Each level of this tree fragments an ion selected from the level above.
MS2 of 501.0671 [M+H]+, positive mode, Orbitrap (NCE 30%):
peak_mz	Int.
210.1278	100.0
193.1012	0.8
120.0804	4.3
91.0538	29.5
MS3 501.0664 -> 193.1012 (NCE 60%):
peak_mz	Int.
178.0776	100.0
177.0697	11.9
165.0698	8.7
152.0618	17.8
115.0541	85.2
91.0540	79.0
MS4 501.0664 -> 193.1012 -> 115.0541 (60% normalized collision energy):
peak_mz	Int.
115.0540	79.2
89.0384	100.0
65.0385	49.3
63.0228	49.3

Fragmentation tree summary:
C23H22IN2O3+ -(C8H9IN2O3)-> C15H13+ -(C6H6)-> C9H7+
{"formula": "C23H21IN2O3", "smiles": "O=C(O)c1cc(I)ccc1NC(=O)C(Cc1ccccc1)NCc1ccccc1"}
